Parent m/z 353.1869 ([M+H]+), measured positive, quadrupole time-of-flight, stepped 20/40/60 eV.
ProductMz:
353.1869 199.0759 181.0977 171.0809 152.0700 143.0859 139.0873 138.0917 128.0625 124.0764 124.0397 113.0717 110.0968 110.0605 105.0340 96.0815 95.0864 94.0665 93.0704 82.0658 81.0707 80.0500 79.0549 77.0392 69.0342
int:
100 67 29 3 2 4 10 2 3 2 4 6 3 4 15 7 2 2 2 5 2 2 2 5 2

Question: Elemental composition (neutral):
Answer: C21H24N2O3
Question: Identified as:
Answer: 8-(4,5-dimethyl-2-phenylfuran-3-carbonyl)-2,8-diazaspiro[4.5]decan-3-one
Question: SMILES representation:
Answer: Cc1oc(-c2ccccc2)c(C(=O)N2CCC3(CC2)CNC(=O)C3)c1C
